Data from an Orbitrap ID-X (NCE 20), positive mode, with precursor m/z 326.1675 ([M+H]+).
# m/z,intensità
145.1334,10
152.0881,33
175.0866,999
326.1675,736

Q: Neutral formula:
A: C16H21F2N3O2
Q: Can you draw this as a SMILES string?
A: O=C(Nc1cnc2c(c1)CCCC2)N1CCC(F)(F)C(CO)C1
